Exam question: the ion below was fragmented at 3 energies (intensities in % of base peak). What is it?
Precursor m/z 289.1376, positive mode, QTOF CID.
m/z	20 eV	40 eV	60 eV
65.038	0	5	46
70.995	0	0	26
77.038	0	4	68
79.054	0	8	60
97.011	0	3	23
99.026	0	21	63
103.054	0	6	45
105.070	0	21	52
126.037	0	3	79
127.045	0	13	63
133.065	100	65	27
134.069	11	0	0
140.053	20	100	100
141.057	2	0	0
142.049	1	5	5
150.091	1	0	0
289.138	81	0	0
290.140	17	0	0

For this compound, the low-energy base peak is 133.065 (C9H9O+) and the high-energy base peak is 140.053 (C7H10NS+).
Question: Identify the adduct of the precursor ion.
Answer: [M+H]+
Question: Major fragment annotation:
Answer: 140.053 C7H10NS+, 133.065 C9H9O+, 127.045 C6H9NS+, 126.037 C6H8NS+, 105.070 C8H9+, 103.054 C8H7+, 97.011 C5H5S+, 79.054 C6H7+
Question: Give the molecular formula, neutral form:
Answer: C16H20N2OS
Question: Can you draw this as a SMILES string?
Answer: CCc1ccc(C(=O)NCCc2sc(C)nc2C)cc1
